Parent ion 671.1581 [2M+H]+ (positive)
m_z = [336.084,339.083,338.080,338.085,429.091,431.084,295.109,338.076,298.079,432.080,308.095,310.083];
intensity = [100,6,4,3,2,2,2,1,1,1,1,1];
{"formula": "C15H17N3O2S2", "instrument": "Bruker timsTOF Pro 2", "collision_energy": "20 eV", "ccs": "237.3"}
